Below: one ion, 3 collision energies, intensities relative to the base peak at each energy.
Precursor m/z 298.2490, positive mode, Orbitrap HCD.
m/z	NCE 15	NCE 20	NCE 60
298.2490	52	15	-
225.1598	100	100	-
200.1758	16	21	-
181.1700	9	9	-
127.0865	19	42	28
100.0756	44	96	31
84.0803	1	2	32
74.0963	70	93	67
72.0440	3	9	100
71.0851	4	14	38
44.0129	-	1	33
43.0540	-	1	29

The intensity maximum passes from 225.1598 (C12H21N2O2+) at low energy to 72.0440 (C3H6NO+) at high energy.
ADDUCT: [M+H]+
FRAGMENTS: 225.1598 C12H21N2O2+, 200.1758 C10H22N3O+, 127.0865 C6H11N2O+, 100.0756 C5H10NO+, 84.0803 C5H10N+, 74.0963 C4H12N+, 72.0440 C3H6NO+, 71.0851 C5H11+
FORMULA: C16H31N3O2
SMILES: CCC(CC)C(=O)N1CCC(NC(=O)N(CC)CC)CC1
